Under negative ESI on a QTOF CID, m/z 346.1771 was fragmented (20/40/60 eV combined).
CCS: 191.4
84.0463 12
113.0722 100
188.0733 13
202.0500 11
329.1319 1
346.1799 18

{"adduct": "[M-H]-", "candidate_formulas": "C18H25N3O4 (-0.4 ppm), C10H27ClFN7O3 (-1.2 ppm), C17H28F2NO2P (+5.2 ppm); 35 CHNOPSFCl formulas within 10 ppm", "formula": "C18H25N3O4", "smiles": "C=CCc1cc(CNC(=O)N2CCNC(=O)C2C)cc(OC)c1OC", "name": "N-{[3,4-dimethoxy-5-(prop-2-en-1-yl)phenyl]methyl}-2-methyl-3-oxopiperazine-1-carboxamide"}
